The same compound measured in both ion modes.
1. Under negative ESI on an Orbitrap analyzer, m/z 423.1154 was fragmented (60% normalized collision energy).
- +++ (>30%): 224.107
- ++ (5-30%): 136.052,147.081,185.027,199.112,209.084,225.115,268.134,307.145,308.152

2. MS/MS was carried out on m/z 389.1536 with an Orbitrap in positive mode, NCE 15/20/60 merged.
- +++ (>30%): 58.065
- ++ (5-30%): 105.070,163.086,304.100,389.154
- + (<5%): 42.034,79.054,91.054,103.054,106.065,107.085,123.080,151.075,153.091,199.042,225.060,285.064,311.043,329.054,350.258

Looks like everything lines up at 388.1460 from 423.1154 as [M+Cl]-, 388.1463 from 389.1536 as [M+H]+ neutral.
Best-fit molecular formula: C20H24N2O4S
Formula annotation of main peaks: from the [M+H]+ precursor, 304.100 C16H18NO3S+; 163.086 C9H11N2O+; 105.070 C8H9+; 79.054 C6H7+; 58.065 C3H8N+
Q: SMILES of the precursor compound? c1(C)cc(S(=O)(=O)Nc2ccc(CC(=O)NC3CC3)cc2)cc(C)c1OC
